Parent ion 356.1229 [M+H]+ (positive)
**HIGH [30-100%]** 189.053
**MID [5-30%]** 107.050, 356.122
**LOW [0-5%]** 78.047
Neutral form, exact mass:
355.1144
Give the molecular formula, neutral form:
C16H16F3N3O3
What's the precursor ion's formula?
C16H17F3N3O3+
Resolved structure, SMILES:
Cc1nc(C(=O)NCc2ccc(OCC(F)(F)F)cc2)c(=O)[nH]c1C
Instrument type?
Bruker timsTOF Pro 2
CE:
20/40/60 eV combined
CCS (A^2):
186.8
